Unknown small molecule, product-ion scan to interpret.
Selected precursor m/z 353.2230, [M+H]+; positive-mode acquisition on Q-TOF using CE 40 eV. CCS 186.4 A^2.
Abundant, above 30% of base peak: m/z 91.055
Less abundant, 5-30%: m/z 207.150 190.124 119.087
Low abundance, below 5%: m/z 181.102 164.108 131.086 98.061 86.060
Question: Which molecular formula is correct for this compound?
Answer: C22H28N2O2
Question: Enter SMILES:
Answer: CCC(C(=O)NCC1CN(Cc2ccccc2)CCO1)c1ccccc1
